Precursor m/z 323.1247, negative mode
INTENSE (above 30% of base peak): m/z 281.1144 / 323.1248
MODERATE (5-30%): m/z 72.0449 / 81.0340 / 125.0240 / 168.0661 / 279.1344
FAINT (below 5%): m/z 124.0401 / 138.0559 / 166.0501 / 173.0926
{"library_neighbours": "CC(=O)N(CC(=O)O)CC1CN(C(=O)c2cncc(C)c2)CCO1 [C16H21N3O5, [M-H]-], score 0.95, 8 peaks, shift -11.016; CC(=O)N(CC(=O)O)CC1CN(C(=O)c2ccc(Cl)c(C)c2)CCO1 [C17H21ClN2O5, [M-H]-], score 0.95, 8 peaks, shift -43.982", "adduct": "[M-H]-", "formula": "C15H20N2O6", "fragments": "281.1144 C13H17N2O5-; 125.0240 C6H5O3-; 72.0449 C3H6NO-", "groups": "carboxylic acid; amide; morpholine; furan", "smiles": "CC(=O)N(CC(=O)O)CC1CN(C(=O)c2ccoc2C)CCO1", "instrument": "Bruker timsTOF Pro 2", "collision_energy": "stepped 20/40/60 eV", "ccs": "183.9"}
